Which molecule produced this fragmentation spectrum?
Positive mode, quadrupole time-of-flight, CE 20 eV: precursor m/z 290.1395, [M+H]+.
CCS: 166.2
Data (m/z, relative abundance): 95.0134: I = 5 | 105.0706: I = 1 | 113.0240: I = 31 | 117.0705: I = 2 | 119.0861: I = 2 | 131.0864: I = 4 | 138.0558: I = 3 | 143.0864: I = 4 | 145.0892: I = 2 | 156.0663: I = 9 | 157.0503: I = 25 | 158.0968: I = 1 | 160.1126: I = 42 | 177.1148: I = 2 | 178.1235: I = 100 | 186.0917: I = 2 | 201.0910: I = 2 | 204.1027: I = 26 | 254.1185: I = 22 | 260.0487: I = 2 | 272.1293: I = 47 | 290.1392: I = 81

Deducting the [M+H]+ adduct from the precursor gives 290.1395 - 1.0073 = 289.1322 Da.
Mass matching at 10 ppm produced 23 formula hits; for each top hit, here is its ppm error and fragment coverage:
C7H21FN5O4P +2.4 ppm, 76%
C16H19NO4 +2.8 ppm, 92%
C14H21F2NOS +3.6 ppm, 80%
C10H20N5O3P +6.4 ppm, 92%
Coverage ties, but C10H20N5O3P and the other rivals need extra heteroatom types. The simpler C16H19NO4 is right (+2.8 ppm; RDBE 8).
Fragment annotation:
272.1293 C16H18NO3+, loss of water (H2O)
254.1185 C16H16NO2+, loss of two waters (H4O2)
204.1027 C12H14NO2+, loss of C4H6O2
178.1235 C11H16NO+, loss of C5H4O3
160.1126 C11H14N+, loss of C5H6O4
157.0503 C7H9O4+, loss of C9H11N
113.0240 C5H5O3+, loss of C11H15NO
The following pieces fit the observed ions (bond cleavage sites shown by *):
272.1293 *C(=O)C1(C(=O)N2CCOC(c3ccccc3C)C2)CC1
204.1027 *C(=O)N1CCOC(c2ccccc2C)C1
178.1235 *N1CCOC(c2ccccc2C)C1
113.0240 *C(=O)C1(C(=O)O)CC1
Compound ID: 1-[2-(2-methylphenyl)morpholine-4-carbonyl]cyclopropane-1-carboxylic acid; molecular formula C16H19NO4; SMILES Cc1ccccc1C1CN(C(=O)C2(C(=O)O)CC2)CCO1
